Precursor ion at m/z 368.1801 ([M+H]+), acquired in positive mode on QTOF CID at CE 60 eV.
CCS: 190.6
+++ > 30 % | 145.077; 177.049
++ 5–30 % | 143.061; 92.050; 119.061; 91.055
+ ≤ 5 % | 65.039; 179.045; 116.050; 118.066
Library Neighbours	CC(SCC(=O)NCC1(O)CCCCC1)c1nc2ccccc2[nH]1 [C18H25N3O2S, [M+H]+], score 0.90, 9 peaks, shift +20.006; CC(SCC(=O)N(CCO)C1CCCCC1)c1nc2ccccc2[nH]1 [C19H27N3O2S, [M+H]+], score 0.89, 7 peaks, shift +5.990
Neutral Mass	367.1718
Candidate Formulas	C11H26FN9S2 (-2.3 ppm), C21H25N3OS (+2.7 ppm), C16H31FNO3PS (-4.9 ppm), C23H26ClNO (+6.9 ppm), C13H23F6N3O2 (+9.2 ppm); 58 CHNOPSFCl formulas within 10 ppm
Formula	C21H25N3OS
Fragments	177.049 C9H9N2S+; 145.077 C9H9N2+; 143.061 C9H7N2+; 119.061 C7H7N2+; 92.050 C6H6N+; 91.055 C7H7+
Diagnostic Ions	91.055 = benzyl/tropylium
Smiles	CC(CCc1ccccc1)NC(=O)CSC(C)c1nc2ccccc2[nH]1
Name	2-{[1-(1H-1,3-benzodiazol-2-yl)ethyl]sulfanyl}-N-(4-phenylbutan-2-yl)acetamide
